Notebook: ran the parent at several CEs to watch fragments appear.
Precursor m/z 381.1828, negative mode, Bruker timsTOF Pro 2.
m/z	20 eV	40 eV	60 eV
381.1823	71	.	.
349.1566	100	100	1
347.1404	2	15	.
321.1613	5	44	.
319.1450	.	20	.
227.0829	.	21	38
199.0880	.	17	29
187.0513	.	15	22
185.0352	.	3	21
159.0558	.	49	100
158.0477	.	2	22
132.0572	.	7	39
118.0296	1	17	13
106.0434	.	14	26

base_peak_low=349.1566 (C21H21N2O3-); base_peak_high=159.0558 (C9H7N2O-)
Adduct: [M-H]-
Fragments: 349.1566 C21H21N2O3-, 347.1404 C21H19N2O3-, 321.1613 C20H21N2O2-, 319.1450 C20H19N2O2-, 227.0829 C13H11N2O2-, 199.0880 C12H11N2O-, 187.0513 C10H7N2O2-, 185.0352 C10H5N2O2-
Formula: C22H26N2O4
Smiles: COC(=O)Nc1cccc(C(=O)N2CCC(Cc3ccc(OC)cc3)CC2)c1
Name: methyl N-(3-{4-[(4-methoxyphenyl)methyl]piperidine-1-carbonyl}phenyl)carbamate
